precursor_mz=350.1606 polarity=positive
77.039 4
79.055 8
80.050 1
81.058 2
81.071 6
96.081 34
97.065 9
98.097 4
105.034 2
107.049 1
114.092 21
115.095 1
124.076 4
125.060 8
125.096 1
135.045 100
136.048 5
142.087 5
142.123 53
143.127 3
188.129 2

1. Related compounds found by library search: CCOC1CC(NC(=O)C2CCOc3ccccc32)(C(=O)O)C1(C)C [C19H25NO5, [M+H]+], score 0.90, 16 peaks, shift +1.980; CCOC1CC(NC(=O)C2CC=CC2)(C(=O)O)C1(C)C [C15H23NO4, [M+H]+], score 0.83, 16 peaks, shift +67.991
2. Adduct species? [M+H]+
3. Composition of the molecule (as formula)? C18H23NO6
4. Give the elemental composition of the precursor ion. C18H24NO6+
5. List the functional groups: carboxylic acid, amide, benzene ring
6. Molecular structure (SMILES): CCOC1CC(NC(=O)Cc2ccc3c(c2)OCO3)(C(=O)O)C1(C)C
7. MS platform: Bruker timsTOF Pro 2
8. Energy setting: 40 eV
9. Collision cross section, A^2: 178.2
